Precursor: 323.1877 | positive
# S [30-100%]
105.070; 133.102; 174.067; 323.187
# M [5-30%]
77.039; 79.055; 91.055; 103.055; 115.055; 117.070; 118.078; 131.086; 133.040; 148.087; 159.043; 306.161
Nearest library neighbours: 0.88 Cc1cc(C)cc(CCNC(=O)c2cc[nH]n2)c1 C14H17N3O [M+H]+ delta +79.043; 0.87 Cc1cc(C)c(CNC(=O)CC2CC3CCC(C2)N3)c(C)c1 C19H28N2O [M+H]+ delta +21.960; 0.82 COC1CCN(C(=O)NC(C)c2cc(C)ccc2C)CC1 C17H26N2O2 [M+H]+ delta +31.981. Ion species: [M+H]+. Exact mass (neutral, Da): 322.1794. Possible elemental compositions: C17H27N2O2P (-1.8 ppm), C15H30O5S (-3.0 ppm), C19H22N4O (+3.3 ppm), C17H32Cl2O (-8.1 ppm); 23 CHNOPSFCl formulas within 10 ppm. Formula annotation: C19H22N4O. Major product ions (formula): 306.161 C19H20N3O+, 174.067 C9H8N3O+, 159.043 C8H5N3O+, 133.102 C10H13+, 118.078 C9H10+, 117.070 C9H9+, 105.070 C8H9+, 91.055 C7H7+. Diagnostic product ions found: 91.055 = benzyl/tropylium; 77.039 = phenyl. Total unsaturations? 11. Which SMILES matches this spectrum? CC(C)c1ccc(CNC(=O)c2c[nH]cc2-c2cnn(C)c2)cc1. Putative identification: 4-(1-methyl-1H-pyrazol-4-yl)-N-{[4-(propan-2-yl)phenyl]methyl}-1H-pyrrole-3-carboxamide. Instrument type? Bruker timsTOF Pro 2. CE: 20/40/60 eV combined. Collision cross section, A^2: 185.0.
